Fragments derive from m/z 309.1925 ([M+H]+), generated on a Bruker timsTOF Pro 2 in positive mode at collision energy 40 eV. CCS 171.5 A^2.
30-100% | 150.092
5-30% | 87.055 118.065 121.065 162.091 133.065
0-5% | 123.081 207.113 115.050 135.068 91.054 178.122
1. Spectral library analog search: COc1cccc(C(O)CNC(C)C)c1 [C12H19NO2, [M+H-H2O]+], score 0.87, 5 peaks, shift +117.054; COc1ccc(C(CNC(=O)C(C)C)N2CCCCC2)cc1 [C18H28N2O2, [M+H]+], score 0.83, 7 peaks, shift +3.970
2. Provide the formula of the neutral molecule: C15H24N4O3
3. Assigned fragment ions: 150.092 C9H12NO+, 118.065 C8H8N+, 87.055 C3H7N2O+
4. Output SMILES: COc1cccc(C(CNC(=O)CNC(=O)CN)N(C)C)c1
